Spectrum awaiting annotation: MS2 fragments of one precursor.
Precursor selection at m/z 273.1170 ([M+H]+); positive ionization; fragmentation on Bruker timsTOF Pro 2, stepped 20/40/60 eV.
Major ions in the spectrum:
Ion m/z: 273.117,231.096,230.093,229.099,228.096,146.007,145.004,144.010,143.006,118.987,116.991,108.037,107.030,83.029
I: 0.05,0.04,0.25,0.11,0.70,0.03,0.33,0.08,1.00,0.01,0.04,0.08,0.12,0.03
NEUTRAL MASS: 272.1092
PRECURSOR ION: C13H19ClFN2O+
FRAGMENTS: 228.096 C12H16ClFN+; 143.006 C7H5ClF+; 108.037 C7H5F+; 107.030 C7H4F+
NEUTRAL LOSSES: CH3NO (formamide (or NH3 + CO)) to 228.096
FORMULA: C13H18ClFN2O
RDBE: 5
GROUPS: amide, secondary amine, benzene ring, aryl fluoride, aryl chloride
SMILES: CC(C)(C)C(NCc1cc(Cl)ccc1F)C(N)=O
NAME: 2-{[(5-chloro-2-fluorophenyl)methyl]amino}-3,3-dimethylbutanamide
